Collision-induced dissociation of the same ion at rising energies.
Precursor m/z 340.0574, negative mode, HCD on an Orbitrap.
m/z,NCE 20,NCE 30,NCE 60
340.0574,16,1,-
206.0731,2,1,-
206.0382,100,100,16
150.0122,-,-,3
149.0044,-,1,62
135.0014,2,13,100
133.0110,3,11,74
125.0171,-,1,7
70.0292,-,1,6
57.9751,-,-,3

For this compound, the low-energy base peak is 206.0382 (C9H8N3OS-) and the high-energy base peak is 135.0014 (C6H3N2S-).
Which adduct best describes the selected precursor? [M-H]-. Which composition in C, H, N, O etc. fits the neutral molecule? C17H15N3OS2. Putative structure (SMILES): CC(O)(CNc1nc2cnccc2s1)c1cc2ccccc2s1.
